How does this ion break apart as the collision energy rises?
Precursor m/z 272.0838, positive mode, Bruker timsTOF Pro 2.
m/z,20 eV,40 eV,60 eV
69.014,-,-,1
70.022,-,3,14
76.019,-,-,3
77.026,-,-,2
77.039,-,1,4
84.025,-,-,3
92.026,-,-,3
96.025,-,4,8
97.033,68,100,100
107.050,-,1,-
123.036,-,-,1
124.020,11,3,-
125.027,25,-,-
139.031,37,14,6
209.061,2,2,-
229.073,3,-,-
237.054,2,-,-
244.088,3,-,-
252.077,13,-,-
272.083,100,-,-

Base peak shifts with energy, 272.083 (C14H11FN3O2+) first, then 97.033 (C5H4FN+) at the top of the ramp.
1. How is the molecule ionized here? [M+H]+
2. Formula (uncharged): C14H10FN3O2
3. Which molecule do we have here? 3-fluoro-4-[3-(3-methoxyphenyl)-1,2,4-oxadiazol-5-yl]pyridine
4. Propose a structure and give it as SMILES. COc1cccc(-c2noc(-c3ccncc3F)n2)c1
